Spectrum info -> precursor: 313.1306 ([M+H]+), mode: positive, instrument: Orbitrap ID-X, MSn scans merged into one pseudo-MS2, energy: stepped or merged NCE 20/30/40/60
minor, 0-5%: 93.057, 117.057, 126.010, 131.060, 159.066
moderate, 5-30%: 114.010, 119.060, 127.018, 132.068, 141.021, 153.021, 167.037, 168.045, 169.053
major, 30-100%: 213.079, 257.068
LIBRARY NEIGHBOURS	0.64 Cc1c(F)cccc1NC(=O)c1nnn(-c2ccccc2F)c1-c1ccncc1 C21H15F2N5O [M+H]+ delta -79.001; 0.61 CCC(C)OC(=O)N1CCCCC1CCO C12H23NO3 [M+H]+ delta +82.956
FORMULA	C15H21ClN2O3
PRECURSOR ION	C15H22ClN2O3+
NEUTRAL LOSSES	C4H8 (butene) to 257.068, C5H8O2 (a Boc group, as isobutene + CO2) to 213.079
RDBE	6
SMILES	CC(C)(C)OC(=O)Nc1ccc(Cl)cc1N1CCOCC1
NAME	tert-butyl 4-chloro-2-(4-morpholinyl)phenylcarbamate
